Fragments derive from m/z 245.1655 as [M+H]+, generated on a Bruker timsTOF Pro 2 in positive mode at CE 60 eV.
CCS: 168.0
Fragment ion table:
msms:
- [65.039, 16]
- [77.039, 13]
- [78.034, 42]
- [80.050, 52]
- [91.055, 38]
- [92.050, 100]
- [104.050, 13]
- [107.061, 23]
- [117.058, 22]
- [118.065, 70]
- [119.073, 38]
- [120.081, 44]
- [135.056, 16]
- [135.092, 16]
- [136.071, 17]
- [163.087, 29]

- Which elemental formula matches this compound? C15H20N2O
- Canonical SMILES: N(C(=O)c1ccnc(C2CC2)c1)C1CCCCC1
